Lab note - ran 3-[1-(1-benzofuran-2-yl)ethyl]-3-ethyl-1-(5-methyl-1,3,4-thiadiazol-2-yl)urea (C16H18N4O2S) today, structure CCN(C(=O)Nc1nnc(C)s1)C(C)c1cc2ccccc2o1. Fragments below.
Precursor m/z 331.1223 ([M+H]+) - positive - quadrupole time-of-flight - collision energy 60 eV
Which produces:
75.001 11
91.054 48
115.055 100
116.028 17
117.071 83
127.055 14
142.009 6
145.065 55
Ion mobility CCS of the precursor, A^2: 179.0
